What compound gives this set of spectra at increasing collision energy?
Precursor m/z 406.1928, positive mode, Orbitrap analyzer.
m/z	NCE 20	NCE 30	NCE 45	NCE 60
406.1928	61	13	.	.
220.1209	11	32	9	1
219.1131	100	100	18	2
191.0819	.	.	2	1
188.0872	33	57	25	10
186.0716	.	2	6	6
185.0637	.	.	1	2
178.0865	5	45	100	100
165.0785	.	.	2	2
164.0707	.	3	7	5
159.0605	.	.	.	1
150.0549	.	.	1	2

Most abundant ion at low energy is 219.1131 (C12H15N2O2+); at high energy it is 178.0865 (C10H12NO2+).
- How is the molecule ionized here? [M+H]+
- MS2 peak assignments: 220.1209 C12H16N2O2+; 219.1131 C12H15N2O2+; 188.0872 C12H11FN+; 178.0865 C10H12NO2+
- Proposed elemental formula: C24H24FN3O2
- Please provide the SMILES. Fc1ccc(-c2cncc(CN3CCN(c4cccc5c4OCCO5)CC3)c2)cc1
- What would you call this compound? Adoprazine
